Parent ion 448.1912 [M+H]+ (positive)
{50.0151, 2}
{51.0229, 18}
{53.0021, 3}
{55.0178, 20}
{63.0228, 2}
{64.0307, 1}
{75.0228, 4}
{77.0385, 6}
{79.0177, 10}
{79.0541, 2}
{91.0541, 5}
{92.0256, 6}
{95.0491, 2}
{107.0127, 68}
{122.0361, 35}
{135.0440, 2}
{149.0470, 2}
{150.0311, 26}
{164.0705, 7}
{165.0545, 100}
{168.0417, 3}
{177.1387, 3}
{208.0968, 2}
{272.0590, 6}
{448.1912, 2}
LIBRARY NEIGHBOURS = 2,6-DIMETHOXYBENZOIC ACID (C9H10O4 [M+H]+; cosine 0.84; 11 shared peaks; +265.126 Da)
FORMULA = C22H29N3O5S
FRAGMENTS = 165.0545 C9H9O3+, 150.0311 C8H6O3+, 122.0361 C7H6O2+, 55.0178 C3H3O+, 51.0229 C4H3+
SMILES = COc1cccc(OC)c1C(=O)NCCS(=O)(=O)N1CCN(Cc2ccccc2)CC1
INSTRUMENT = Orbitrap ID-X, MSn scans merged into one pseudo-MS2
COLLISION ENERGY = NCE 20/30/40/60 merged
